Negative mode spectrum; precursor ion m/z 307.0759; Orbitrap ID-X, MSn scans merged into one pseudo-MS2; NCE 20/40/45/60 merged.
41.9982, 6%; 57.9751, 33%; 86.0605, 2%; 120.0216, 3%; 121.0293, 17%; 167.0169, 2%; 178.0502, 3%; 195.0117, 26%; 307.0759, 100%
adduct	[M-H]-
neutral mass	308.0831
formula	C14H16N2O4S
fragments	178.0502 C9H8NO3-, 121.0293 C7H5O2-, 57.9751 CNS-, 41.9982 CNO-
rdbe	8
groups	ester; amide; methoxy; benzene ring; morpholine
smiles	COC(=O)c1cccc(C(=O)NC(=S)N2CCOCC2)c1
name	methyl 3-[(morpholin-4-ylcarbonothioyl)carbamoyl]benzoate
